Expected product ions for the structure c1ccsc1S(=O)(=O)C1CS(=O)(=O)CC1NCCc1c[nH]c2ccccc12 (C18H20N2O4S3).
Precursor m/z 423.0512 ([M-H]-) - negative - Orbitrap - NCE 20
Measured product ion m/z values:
#,peak_mz,rel_int
1,63.9616,9
2,78.9851,30
3,82.9952,13
4,146.9567,100
5,159.0911,8
6,172.9719,12
7,185.1068,100
